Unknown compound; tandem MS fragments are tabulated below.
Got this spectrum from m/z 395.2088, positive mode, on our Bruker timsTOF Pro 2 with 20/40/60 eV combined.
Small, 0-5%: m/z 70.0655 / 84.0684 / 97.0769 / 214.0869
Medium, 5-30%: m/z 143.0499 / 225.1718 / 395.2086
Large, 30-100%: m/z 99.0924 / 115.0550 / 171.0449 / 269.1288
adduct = [M+H]+
neutral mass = 394.2005
fragments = 269.1288 C16H17N2O2+, 225.1718 C11H21N4O+, 171.0449 C11H7O2+, 143.0499 C10H7O+, 115.0550 C9H7+, 99.0924 C5H11N2+, 70.0655 C4H8N+
formula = C22H26N4O3
groups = amide, phenol, tertiary amine, benzene ring, piperazine
smiles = CC(C)(C)c1nc(CN2CCN(C(=O)c3cc4ccccc4cc3O)CC2)no1
name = 3-{4-[(5-tert-butyl-1,2,4-oxadiazol-3-yl)methyl]piperazine-1-carbonyl}naphthalen-2-ol
